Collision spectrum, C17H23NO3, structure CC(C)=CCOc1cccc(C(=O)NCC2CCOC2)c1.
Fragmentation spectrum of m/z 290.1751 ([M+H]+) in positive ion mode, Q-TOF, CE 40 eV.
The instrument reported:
large [over 30%]: 121.029 / 93.034. small [up to 5%]: 120.021 / 65.039.
Collision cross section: 177.3
